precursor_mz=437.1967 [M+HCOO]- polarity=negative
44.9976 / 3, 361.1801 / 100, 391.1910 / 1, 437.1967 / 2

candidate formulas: C17H29F5O4 (-0.3 ppm), C22H29FO5 (-3.6 ppm), C13H31F3N6S2 (-4.8 ppm); 42 CHNOPSFCl formulas within 5 ppm
formula: C22H29FO5
class: Hydroxysteroids
groups: ketone; alcohol; steroid-type tetracycle
smiles: CC1CC2C3CCC4=CC(=O)C=CC4(C)C3(F)C(O)CC2(C)C1(O)C(=O)CO
instrument: Orbitrap ID-X
collision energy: NCE 20%
